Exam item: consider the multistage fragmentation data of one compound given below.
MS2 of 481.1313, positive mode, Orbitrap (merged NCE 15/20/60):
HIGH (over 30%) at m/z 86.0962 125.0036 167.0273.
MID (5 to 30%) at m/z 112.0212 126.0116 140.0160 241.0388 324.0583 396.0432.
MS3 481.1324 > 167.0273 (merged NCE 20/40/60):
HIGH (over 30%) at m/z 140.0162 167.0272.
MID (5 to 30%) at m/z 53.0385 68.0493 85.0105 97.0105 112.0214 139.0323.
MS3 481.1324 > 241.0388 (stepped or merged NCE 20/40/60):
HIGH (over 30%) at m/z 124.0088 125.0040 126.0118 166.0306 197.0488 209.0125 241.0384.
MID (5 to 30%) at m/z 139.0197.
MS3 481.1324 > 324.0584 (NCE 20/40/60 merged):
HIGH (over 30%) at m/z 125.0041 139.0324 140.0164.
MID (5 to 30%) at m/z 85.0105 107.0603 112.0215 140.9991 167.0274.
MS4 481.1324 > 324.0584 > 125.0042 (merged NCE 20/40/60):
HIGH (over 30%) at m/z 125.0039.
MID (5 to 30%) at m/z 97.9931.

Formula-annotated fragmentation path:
C19H25N6O5S2+ -(C12H18N4O4S)-> C7H7N2OS+
C19H25N6O5S2+ -(C11H16N2O2S)-> C8H9N4O3S+
C19H25N6O5S2+ -(C7H11NO3)-> C12H14N5O2S2+ -(C8H11N2O2S)-> C4H3N3S+
ADDUCT	[M]+
FORMULA	C19H25N6O5S2+
SMILES	CON=C(C(=O)NC1C(=O)N2C(C(=O)O)=C(C[N+]3(C)CCCC3)CSC12)c1csc(N)n1
NAME	cefepime
